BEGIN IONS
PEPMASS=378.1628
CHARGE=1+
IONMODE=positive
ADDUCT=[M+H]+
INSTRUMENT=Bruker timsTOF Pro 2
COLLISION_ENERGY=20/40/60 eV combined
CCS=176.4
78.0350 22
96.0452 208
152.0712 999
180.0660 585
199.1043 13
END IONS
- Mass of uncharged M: 377.1551
- What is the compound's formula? C19H21F2N3O3
- List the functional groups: amide, alcohol, aniline nitrogen, benzene ring, pyridine, piperazine, aryl fluoride
- Write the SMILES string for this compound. CC(O)(Cn1ccccc1=O)C(=O)N1CCN(c2c(F)cccc2F)CC1
